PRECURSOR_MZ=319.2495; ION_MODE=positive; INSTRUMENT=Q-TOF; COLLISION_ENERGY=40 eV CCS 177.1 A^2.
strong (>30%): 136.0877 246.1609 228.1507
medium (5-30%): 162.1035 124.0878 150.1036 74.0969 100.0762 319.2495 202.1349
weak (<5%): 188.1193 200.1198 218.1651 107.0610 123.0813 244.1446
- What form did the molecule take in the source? [M+H]+
- What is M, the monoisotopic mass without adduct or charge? 318.2420
- Which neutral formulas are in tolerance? C18H30N4O (+0.8 ppm), C15H31FN4O2 (-2.8 ppm), C17H35ClN2O (-4.9 ppm), C18H35FOS (+9.3 ppm); 9 CHNOPSFCl formulas within 10 ppm
- What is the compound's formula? C18H30N4O
- Identify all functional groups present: amide; piperidine; pyrimidine
- Compound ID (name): 3-[1-(4,5-dimethylpyrimidin-2-yl)piperidin-4-yl]-N,N-diethylpropanamide
- Inferred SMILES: CCN(CC)C(=O)CCC1CCN(c2ncc(C)c(C)n2)CC1
